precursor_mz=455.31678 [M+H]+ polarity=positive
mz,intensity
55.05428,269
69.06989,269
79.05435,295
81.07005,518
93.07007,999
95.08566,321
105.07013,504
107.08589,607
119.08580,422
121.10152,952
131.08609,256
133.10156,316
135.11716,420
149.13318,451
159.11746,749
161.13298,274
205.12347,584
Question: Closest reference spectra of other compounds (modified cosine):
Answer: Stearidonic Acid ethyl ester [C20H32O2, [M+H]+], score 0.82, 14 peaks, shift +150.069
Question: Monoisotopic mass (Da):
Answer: 454.3083
Question: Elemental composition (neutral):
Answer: C29H42O4
Question: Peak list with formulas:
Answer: 205.12347 C13H17O2+, 159.11746 C12H15+, 121.10152 C9H13+, 107.08589 C8H11+, 93.07007 C7H9+
Question: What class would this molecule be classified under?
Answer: Lipids and lipid-like molecules / Steroids and steroid derivatives
Question: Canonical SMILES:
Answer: C=C(CCC(C)C1CCC2C3=C(C(=O)CC21C)C1(C)CCC(=O)C(C)C1CC3)C(C)C(=O)O
Question: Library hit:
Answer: Antcin A
Question: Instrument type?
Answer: Orbitrap ID-X
Question: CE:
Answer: NCE 60
